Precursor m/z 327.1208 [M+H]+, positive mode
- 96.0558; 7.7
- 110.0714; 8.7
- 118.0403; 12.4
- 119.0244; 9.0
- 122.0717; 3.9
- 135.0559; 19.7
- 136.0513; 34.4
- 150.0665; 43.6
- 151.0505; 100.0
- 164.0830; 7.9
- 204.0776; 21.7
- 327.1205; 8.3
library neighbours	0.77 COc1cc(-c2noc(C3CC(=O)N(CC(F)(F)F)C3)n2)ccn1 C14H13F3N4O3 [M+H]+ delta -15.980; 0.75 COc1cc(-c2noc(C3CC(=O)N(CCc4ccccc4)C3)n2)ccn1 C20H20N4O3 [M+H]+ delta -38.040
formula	C15H14N6O3
fragments	204.0776 C10H10N3O2+, 164.0830 C8H10N3O+, 150.0665 C7H8N3O+, 136.0513 C6H6N3O+, 135.0559 C7H7N2O+, 119.0244 C6H3N2O+, 118.0403 C6H4N3+, 110.0714 C5H8N3+
smiles	c1cc(-c2noc(C3CC(=O)N(c4cn[nH]c4)C3)n2)cc(OC)n1
instrument	Bruker timsTOF Pro 2
collision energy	40 eV
ccs	180.4
